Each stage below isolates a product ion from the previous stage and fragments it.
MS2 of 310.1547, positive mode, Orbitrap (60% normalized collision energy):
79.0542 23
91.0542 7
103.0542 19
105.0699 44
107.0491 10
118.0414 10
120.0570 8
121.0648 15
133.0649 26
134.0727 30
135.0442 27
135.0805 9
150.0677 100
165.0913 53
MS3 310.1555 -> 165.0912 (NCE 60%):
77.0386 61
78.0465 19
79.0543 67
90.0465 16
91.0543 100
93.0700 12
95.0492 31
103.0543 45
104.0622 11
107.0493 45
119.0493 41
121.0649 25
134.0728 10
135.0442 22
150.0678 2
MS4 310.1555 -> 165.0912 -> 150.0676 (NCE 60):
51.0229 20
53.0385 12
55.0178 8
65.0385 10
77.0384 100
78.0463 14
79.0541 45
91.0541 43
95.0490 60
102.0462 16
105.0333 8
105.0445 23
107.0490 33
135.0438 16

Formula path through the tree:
C18H20N3O2+ -(C8H7N3)-> C10H13O2+ -(CH3)-> C9H10O2+
Question: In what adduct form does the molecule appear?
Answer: [M+H]+
Question: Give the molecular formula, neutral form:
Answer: C18H19N3O2
Question: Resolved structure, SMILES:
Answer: COc1ccc(CCNc2cnc3ccccc3n2)cc1OC
